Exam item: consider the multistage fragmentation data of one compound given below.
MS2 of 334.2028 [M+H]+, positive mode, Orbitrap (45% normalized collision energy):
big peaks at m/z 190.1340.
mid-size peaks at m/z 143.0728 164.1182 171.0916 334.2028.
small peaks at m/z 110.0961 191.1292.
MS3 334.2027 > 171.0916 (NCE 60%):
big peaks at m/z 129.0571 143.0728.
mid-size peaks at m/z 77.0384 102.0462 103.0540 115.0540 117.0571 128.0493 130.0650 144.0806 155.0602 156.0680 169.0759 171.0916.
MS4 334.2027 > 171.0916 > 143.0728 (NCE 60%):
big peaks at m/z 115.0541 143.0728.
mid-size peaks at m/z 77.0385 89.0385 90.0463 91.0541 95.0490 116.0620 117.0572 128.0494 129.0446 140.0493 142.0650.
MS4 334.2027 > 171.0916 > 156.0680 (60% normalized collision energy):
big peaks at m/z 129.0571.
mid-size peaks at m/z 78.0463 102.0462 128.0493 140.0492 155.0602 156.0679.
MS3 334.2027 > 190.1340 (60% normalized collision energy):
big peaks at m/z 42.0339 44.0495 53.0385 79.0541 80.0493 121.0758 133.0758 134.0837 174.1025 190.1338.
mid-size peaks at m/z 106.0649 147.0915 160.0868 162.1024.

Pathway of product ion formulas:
C20H24N5+ -(C9H13N3)-> C11H11N2+ -(CH2N)-> C10H9N+
C20H24N5+ -(C9H13N3)-> C11H11N2+ -(CH3)-> C10H8N2+
C20H24N5+ -(C9H8N2)-> C11H16N3+
formula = C20H23N5
smiles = Cc1nc(C)c(C)c(N2CCN(c3ccnc4ccccc34)CC2)n1
name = 4-[4-(2,5,6-trimethylpyrimidin-4-yl)piperazin-1-yl]quinoline
